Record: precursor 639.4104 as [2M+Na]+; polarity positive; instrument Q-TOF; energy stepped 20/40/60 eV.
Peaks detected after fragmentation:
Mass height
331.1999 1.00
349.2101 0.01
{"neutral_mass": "308.2100", "formula": "C17H28N2O3", "fragments": "331.1999 C17H28N2NaO3+"}
